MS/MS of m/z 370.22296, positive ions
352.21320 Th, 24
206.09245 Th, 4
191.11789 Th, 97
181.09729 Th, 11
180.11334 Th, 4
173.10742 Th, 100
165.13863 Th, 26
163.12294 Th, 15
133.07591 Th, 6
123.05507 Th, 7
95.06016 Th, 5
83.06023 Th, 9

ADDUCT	[M+H]+
FORMULA	C20H27N5O2
FRAGMENTS	191.11789 C11H15N2O+, 173.10742 C11H13N2+, 165.13863 C10H17N2+
NAME	3-cyclohexyl-1-methyl-N-[5-(morpholin-4-yl)pyridin-2-yl]-1H-pyrazole-4-carboxamide
SMILES	Cn1cc(C(=O)Nc2ccc(N3CCOCC3)cn2)c(C2CCCCC2)n1
INSTRUMENT	Orbitrap ID-X
COLLISION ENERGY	NCE 45%
